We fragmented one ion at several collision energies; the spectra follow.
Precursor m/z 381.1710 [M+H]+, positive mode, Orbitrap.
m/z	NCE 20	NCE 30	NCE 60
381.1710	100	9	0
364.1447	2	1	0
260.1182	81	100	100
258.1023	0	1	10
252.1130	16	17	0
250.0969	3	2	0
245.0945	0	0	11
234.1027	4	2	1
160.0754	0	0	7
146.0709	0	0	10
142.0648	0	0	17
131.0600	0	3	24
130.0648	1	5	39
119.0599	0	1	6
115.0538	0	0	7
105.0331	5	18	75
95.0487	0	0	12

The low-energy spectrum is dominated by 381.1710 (C24H21N4O+), the high-energy spectrum by 260.1182 (C17H14N3+).
- Write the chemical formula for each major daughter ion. 260.1182 C17H14N3+, 252.1130 C15H14N3O+, 146.0709 C8H8N3+, 142.0648 C10H8N+, 131.0600 C8H7N2+, 130.0648 C9H8N+, 105.0331 C7H5O+
- Deduce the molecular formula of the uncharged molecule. C24H20N4O
- SMILES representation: O=C(NC(Cc1c[nH]c2ccccc12)c1nc2ccccc2[nH]1)c1ccccc1
